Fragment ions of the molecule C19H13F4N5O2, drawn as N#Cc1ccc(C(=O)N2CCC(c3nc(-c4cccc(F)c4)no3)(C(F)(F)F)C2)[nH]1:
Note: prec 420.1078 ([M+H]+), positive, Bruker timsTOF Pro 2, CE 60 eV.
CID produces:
over 30%	91.029; 98.040; 99.048; 119.025; 146.042; 149.052
5 to 30%	71.029; 77.020; 91.036; 95.029; 99.025; 118.047; 126.035; 127.043; 137.022; 163.031; 205.058; 253.058; 262.078
up to 5%	187.067
Ion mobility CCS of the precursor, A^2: 189.0
